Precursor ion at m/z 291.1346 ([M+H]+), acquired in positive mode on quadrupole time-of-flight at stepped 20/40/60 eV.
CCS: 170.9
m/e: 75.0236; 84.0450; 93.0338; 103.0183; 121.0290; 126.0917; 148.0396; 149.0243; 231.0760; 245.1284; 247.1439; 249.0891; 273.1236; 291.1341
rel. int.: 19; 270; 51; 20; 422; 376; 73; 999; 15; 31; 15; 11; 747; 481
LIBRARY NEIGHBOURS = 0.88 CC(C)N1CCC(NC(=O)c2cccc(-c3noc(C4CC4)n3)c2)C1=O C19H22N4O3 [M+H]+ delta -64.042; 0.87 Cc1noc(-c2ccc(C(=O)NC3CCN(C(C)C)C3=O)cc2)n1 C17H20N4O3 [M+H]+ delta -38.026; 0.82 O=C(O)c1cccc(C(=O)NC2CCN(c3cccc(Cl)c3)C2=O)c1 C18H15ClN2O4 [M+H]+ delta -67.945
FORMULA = C15H18N2O4
FRAGMENTS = 273.1236 C15H17N2O3+; 149.0243 C8H5O3+; 121.0290 C7H5O2+
NEUTRAL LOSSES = H2O (water) to 273.1236
SMILES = CC(C)N1CCC(NC(=O)c2cccc(C(=O)O)c2)C1=O
